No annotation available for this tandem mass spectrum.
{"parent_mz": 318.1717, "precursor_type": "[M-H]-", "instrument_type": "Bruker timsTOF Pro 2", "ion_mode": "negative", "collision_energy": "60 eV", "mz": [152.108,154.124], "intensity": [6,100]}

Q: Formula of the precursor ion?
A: C18H24NO4-
Q: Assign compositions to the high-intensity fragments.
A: 154.124 C9H16NO-; 152.108 C9H14NO-
Q: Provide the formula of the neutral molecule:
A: C18H25NO4
Q: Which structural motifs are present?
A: carboxylic acid, amide, benzene ring
Q: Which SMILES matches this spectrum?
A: CN(Cc1ccc(OCC(=O)O)cc1)C(=O)C1CCCCCC1
